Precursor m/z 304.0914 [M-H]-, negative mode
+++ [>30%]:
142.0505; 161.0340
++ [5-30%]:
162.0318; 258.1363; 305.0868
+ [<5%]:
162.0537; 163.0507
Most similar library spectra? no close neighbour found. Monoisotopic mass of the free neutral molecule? 305.0987. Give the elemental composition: C12H14F3N3O3. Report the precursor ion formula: C12H13F3N3O3-. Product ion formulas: 161.0340 C6H4F3N2-; 142.0505 C6H8NO3-. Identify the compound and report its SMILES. O=C(Nc1ccc(C(F)(F)F)nc1)NC1(CO)CCOC1. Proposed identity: 3-[3-(hydroxymethyl)oxolan-3-yl]-1-[6-(trifluoromethyl)pyridin-3-yl]urea. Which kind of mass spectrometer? Bruker timsTOF Pro 2. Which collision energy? stepped 20/40/60 eV. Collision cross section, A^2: 173.8.
